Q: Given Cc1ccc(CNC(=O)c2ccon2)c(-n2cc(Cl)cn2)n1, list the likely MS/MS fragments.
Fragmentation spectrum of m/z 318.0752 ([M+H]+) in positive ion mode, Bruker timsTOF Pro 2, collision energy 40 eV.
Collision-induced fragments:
116.0498, 10.4
132.0685, 21.0
143.0608, 36.3
145.0760, 10.7
152.0264, 3.3
170.0718, 85.1
171.0791, 66.8
179.0375, 53.7
205.0406, 9.6
206.0483, 100.0
